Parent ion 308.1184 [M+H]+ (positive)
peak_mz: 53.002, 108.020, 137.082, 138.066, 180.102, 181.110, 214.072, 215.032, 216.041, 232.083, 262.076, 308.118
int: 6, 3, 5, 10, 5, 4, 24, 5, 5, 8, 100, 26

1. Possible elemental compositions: C8H20F3N5S2 (-0.3 ppm), C8H20F2N3O5P (+0.8 ppm), C10H18FN5O3S (-1.0 ppm), C13H17N5O2S (+2.7 ppm), C7H19F2N5O4S (-4.7 ppm); 22 CHNOPSFCl formulas within 5 ppm
2. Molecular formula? C13H17N5O2S
3. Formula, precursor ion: C13H18N5O2S+
4. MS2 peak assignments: 262.076 C11H12N5OS+; 232.083 C10H10N5O2+; 214.072 C10H8N5O+; 138.066 C6H8N3O+; 53.002 C3HO+
5. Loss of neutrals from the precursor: C2H6O (ethanol) to 262.076
6. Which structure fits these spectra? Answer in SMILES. CCOC(=O)c1cnc(SC)nc1Nc1cc(C)nn1C
7. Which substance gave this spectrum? ethyl 4-[(1,3-dimethyl-1H-pyrazol-5-yl)amino]-2-(methylsulfanyl)-5-pyrimidinecarboxylate
8. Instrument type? Orbitrap ID-X
9. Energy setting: merged NCE 20/30/60
